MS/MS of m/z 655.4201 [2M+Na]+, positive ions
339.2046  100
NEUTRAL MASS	316.2151
FORMULA	C19H28N2O2
INSTRUMENT	Bruker timsTOF Pro 2
COLLISION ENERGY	20 eV
CCS	259.2
